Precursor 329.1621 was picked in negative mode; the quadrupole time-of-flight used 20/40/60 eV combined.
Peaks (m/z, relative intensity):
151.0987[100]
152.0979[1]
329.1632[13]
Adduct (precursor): [M-H]-. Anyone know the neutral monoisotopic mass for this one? 330.1692. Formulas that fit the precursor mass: C17H22N4O3 (+0.6 ppm), C11H27ClN4O5 (+7.2 ppm), C15H29F3S2 (+9.4 ppm); 40 CHNOPSFCl formulas within 10 ppm. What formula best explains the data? C17H22N4O3. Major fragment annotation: 151.0987 C7H11N4-. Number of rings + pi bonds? 9. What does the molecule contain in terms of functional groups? amide; methoxy; benzene ring; piperidine. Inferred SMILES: COc1ccc(CC(=O)N2CCCCC2c2nc[nH]n2)cc1OC.
